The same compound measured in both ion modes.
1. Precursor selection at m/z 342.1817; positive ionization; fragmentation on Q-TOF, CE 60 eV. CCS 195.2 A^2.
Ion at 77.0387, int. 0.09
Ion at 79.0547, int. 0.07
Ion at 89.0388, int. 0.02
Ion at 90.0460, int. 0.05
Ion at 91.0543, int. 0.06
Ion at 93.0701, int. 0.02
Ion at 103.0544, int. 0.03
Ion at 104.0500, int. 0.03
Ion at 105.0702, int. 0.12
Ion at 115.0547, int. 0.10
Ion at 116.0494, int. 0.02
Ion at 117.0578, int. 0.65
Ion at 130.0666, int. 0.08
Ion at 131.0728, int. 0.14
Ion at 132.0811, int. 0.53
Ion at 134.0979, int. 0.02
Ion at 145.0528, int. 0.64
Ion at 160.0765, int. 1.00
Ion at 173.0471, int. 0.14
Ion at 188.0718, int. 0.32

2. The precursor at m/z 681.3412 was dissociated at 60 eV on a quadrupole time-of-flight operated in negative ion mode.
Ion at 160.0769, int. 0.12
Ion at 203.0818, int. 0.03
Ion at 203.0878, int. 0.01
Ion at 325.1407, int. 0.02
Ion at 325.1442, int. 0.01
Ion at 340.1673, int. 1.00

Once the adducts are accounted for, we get 341.1744 from 342.1817 as [M+H]+; 341.1742 from 681.3412 as [2M-H]-.
Question: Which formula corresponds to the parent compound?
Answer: C19H23N3O3
Question: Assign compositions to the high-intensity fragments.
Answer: from the [M+H]+ precursor, 188.0718 C11H10NO2+; 160.0765 C10H10NO+; 145.0528 C9H7NO+; 132.0811 C9H10N+; 117.0578 C8H7N+
Question: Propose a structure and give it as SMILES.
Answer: CC1(C)C(=O)Nc2cc(C(=O)NC3CCC(=O)NC3C3CC3)ccc21
